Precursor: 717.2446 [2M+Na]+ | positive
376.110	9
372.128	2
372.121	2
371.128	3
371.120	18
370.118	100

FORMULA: C17H18FN3O4
INSTRUMENT: Bruker timsTOF Pro 2
COLLISION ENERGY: 20 eV
CCS: 261.4
